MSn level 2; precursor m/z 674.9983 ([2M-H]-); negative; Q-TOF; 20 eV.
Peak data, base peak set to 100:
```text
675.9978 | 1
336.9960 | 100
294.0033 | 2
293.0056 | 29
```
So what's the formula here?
C13H10N2O5S2
Interpreted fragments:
336.9960 C13H9N2O5S2-
What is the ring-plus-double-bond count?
10
